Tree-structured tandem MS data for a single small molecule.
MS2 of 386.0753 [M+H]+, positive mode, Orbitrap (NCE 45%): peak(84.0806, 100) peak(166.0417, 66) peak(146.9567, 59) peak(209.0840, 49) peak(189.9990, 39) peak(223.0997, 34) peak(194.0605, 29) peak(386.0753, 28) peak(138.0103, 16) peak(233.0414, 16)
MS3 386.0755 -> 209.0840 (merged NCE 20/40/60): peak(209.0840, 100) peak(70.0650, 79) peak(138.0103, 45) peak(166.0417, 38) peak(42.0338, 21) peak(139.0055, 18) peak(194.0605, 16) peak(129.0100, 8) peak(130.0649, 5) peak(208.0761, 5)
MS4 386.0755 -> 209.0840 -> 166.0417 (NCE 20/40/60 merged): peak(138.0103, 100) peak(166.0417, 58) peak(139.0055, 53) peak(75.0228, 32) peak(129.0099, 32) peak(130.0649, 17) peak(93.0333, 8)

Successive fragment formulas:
C16H21ClN3O2S2+ -(C5H7NO2S2)-> C11H14ClN2+ -(C2H5N)-> C9H9ClN+
Q: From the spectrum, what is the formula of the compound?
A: C16H20ClN3O2S2
Q: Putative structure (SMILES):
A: O=S(=O)(NCCN1CCN(c2ccc(Cl)cc2)CC1)c1cccs1
